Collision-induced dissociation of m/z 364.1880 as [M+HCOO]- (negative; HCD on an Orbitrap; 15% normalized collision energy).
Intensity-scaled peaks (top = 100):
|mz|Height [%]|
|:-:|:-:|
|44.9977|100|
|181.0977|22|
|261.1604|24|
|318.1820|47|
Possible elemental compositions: C17H25N3O3 (+0.6 ppm), C12H26ClN7O (+3.3 ppm), C11H26N7O2P (+3.9 ppm), C15H30NO4P (-4.5 ppm); 8 CHNOPSFCl formulas within 5 ppm. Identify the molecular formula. C17H25N3O3. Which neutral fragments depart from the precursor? CH2O2 (formic acid from the adduct) to 318.1820. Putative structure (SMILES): CCc1cc(C(=O)N(CC(=O)NC)CC2CCC2)cn(C)c1=O. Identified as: 2-[N-(cyclobutylmethyl)-1-(5-ethyl-1-methyl-6-oxo-1,6-dihydropyridin-3-yl)formamido]-N-methylacetamide.
